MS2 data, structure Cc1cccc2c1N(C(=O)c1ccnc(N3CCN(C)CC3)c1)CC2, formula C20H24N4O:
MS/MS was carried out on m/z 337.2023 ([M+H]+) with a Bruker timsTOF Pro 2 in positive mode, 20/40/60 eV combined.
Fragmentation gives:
120.069(37)
157.087(56)
162.068(45)
280.146(100)
337.204(99)
